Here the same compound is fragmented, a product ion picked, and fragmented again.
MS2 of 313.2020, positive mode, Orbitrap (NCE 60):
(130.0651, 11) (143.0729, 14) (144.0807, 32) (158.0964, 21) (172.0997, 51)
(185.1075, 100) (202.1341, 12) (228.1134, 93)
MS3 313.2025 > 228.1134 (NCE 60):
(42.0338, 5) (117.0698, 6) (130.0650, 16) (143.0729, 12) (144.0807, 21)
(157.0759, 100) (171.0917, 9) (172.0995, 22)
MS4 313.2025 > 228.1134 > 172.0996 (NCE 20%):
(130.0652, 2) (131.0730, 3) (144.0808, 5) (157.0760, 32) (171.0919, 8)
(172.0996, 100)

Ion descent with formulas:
C18H25N4O+ -(C5H11N)-> C13H14N3O+ -(C2H2NO)-> C11H12N2+
Q: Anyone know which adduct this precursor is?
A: [M+H]+
Q: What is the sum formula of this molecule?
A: C18H24N4O
Q: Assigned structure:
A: Cn1nccc1-c1ccc(CCNC(=O)NC2CCCC2)cc1
